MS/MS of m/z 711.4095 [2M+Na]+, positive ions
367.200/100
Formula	C20H28N2O3
Fragments	367.200 C20H28N2NaO3+
Rdbe	8
Instrument	Bruker timsTOF Pro 2
Collision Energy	40 eV
Ccs	257.4
